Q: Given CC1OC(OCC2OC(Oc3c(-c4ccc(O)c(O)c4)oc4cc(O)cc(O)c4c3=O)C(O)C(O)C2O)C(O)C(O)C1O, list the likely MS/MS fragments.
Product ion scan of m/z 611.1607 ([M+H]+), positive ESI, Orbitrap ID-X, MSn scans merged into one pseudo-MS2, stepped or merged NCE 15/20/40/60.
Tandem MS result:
strong (>30%): 153.0180 [C7H5O4+] 303.0497 [C15H11O7+]
medium (5-30%): 68.9970 [C3HO2+] 71.0487 [C4H7O+] 85.0280 [C4H5O2+] 129.0540 [C6H9O3+] 137.0232 [C7H5O3+] 155.0489 165.0180 [C8H5O4+] 201.0544 229.0493 257.0440 [C14H9O5+]
